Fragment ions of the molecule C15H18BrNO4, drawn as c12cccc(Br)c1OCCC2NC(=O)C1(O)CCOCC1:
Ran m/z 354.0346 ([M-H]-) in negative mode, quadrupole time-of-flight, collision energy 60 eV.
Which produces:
TALL [>30%]: m/z 78.9198 [Br-], 170.9452 [C6H4BrO-], 197.9563 [C7H5BrNO-]
MEDIUM [5-30%]: m/z 195.9407 [C7H3BrNO-]
SHORT [<5%]: m/z 69.0344 [C4H5O-], 144.0667 [C6H10NO3-]
